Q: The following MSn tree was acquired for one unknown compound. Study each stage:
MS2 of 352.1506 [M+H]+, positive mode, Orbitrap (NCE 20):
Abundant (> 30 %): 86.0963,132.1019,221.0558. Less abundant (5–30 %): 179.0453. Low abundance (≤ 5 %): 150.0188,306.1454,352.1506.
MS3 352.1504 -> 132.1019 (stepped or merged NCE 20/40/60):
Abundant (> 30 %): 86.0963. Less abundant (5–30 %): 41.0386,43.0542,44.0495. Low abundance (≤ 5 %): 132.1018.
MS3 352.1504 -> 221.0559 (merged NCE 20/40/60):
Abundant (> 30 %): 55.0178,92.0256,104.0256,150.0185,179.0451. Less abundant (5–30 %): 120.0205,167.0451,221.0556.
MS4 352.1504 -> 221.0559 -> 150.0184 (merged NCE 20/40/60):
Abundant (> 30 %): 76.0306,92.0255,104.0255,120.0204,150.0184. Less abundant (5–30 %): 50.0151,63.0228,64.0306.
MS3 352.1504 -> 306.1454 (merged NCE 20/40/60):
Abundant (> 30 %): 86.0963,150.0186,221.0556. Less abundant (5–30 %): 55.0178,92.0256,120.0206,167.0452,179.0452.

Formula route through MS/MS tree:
C16H22N3O6+ -(C10H8N2O4)-> C6H14NO2+
C16H22N3O6+ -(C6H13NO2)-> C10H9N2O4+ -(C3H5NO)-> C7H4NO3+
C16H22N3O6+ -(CH2O2)-> C15H20N3O4+
Formula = C16H21N3O6
Smiles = CC(C)CC(NC(=O)CCNC(=O)c1ccc([N+](=O)[O-])cc1)C(=O)O
Name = N-((4-nitrophenyl)carbonyl)-beta-alanylleucine
